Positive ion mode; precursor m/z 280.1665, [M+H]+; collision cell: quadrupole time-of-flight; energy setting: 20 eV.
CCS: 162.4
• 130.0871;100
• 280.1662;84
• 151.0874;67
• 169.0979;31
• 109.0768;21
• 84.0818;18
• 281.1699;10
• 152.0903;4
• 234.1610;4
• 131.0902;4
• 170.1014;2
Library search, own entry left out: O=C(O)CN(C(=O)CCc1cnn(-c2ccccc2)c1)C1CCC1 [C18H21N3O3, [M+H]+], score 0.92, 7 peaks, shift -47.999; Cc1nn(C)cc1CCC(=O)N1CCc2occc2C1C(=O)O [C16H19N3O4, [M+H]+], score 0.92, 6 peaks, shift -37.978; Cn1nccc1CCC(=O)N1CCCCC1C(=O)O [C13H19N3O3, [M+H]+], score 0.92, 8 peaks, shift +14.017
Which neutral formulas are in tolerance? C13H26ClNO3 (-3.2 ppm), C14H21N3O3 (+3.3 ppm), C12H18FN7 (-5.5 ppm), C11H25N3O3S (-8.7 ppm), C9H19F2N7O (-9.6 ppm); 12 CHNOPSFCl formulas within 10 ppm
Anyone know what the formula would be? C14H21N3O3
Annotated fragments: 234.1610 C13H20N3O+; 151.0874 C8H11N2O+; 130.0871 C6H12NO2+; 109.0768 C6H9N2+; 84.0818 C5H10N+
Molecular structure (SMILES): Cc1nn(C)cc1CCC(=O)N1CCCCC1C(=O)O
